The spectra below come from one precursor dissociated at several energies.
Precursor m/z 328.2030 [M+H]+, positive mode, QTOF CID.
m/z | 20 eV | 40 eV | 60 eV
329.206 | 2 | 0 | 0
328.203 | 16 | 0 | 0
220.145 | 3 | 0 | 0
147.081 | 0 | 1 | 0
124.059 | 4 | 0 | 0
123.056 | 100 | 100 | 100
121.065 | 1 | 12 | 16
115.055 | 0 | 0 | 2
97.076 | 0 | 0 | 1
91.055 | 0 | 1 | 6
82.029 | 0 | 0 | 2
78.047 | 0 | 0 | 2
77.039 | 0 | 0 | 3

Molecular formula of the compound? C19H25N3O2
Annotated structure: C1CCCCN(C(=O)c2cnn(C)c2C)C1c1ccc(OC)cc1
